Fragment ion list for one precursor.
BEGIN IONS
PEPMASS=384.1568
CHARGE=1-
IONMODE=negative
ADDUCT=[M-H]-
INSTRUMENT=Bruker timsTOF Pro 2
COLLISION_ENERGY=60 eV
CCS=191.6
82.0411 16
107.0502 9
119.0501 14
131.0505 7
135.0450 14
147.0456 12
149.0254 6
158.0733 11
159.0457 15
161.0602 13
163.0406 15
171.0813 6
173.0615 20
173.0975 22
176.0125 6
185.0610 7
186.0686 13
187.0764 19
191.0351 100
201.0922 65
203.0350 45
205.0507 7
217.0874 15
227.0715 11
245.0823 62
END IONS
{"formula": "C20H23N3O5", "smiles": "COc1c(C)c2c(c(O)c1CC=C(C)CCC(=O)Nc1cn[nH]c1)C(=O)OC2"}
